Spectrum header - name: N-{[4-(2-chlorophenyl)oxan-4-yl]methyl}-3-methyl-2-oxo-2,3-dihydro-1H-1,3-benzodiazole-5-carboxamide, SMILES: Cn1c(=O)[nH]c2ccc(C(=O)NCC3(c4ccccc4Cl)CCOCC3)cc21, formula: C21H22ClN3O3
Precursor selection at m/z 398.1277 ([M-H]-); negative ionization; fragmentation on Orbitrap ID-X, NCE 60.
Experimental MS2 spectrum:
intense (> 30 %): 202.0622. moderate (5–30 %): 146.0484,147.0563,149.0356,160.0641. faint (≤ 5 %): 132.0329,135.0200,162.0434,172.0515,174.0435,187.0387.
